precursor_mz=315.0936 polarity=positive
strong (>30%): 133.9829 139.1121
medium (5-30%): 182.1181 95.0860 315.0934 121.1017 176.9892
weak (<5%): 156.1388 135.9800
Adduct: [M+H]+
Candidate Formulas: C14H19ClN2O2S (+2.4 ppm), C16H17ClF2O2 (-7.0 ppm), C9H11FN8O4 (-7.7 ppm); 65 CHNOPSFCl formulas within 10 ppm
Formula: C14H19ClN2O2S
Fragments: 182.1181 C10H16NO2+, 176.9892 C5H6ClN2OS+, 139.1121 C9H15O+, 133.9829 C4H5ClNS+, 121.1017 C9H13+, 95.0860 C7H11+
Smiles: c1(NC(=O)NC2CCCC23CCOCC3)ccsc1Cl
Instrument: Bruker timsTOF Pro 2
Collision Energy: 20 eV
Ccs: 166.1
